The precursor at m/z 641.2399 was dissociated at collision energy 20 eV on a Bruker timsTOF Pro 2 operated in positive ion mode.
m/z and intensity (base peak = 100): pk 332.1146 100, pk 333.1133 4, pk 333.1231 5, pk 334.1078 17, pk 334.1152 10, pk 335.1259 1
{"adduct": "[2M+Na]+", "formula": "C15H20ClN3O2"}
